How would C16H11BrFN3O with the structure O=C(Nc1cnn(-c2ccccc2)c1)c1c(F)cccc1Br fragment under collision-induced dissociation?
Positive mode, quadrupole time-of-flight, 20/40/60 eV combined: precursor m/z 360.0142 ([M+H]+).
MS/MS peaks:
s (>30%) | 200.935 [C7H3BrFO+],360.015 [C16H12BrFN3O+]
m (5-30%) | 172.940 [C6H3BrF+],94.022 [C6H3F+]
CCS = 177.4
